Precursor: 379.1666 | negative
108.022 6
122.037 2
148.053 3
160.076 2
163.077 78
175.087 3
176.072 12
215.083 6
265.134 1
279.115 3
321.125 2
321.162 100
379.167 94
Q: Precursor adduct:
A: [M-H]-
Q: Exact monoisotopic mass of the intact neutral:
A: 380.1736
Q: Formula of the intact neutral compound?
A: C22H24N2O4
Q: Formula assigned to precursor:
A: C22H23N2O4-
Q: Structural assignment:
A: CC1(C)Cc2cccc(OCC(=O)Nc3ccc4c(c3)CCCC(=O)N4)c2O1
Q: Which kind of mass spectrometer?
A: Bruker timsTOF Pro 2
Q: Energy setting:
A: stepped 20/40/60 eV
Q: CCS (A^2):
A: 203.6
